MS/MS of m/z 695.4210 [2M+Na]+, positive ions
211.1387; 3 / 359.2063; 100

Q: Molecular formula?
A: C17H28N4O3
Q: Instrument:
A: Bruker timsTOF Pro 2
Q: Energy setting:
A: 20 eV
Q: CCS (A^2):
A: 259.5
